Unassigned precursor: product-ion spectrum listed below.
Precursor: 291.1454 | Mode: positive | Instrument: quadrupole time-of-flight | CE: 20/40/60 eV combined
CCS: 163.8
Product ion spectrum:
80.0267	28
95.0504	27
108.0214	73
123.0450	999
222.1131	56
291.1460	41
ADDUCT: [M+H]+
FORMULA: C14H18N4O3
SMILES: CCc1occc1C(=O)N1CCOC(Cn2ccnn2)C1
